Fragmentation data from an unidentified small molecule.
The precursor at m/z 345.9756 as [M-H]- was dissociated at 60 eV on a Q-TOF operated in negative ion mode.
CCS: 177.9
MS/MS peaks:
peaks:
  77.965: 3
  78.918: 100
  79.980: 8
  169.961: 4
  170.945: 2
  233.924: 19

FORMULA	C12H14BrNO4S
GROUPS	carboxylic acid; sulfonamide; benzene ring; aryl bromide
SMILES	O=C(O)C1(CNS(=O)(=O)c2ccc(Br)cc2)CCC1
